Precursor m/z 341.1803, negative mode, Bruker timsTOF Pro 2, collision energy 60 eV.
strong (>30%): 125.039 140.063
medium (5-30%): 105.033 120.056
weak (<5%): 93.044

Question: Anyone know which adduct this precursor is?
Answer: [M-H]-
Question: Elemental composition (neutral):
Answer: C19H23FN4O
Question: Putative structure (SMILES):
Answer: C1CN(C(=O)c2ccccc2)CCC1CNc1ncnc(CC)c1F
